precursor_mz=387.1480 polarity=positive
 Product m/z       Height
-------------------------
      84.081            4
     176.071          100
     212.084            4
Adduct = [M+H]+
Neutral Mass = 386.1397
Formula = C21H23ClN2O3
Fragments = 212.084 C11H15ClNO+; 176.071 C10H10NO2+; 84.081 C5H10N+
Diagnostic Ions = 84.081 = tetrahydropyridinium (piperidine type)
Smiles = O=C(c1cc2c([nH]c1=O)CCCC2)N1CCCC(Oc2ccccc2Cl)C1
Instrument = Bruker timsTOF Pro 2
Collision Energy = 40 eV
Ccs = 186.2
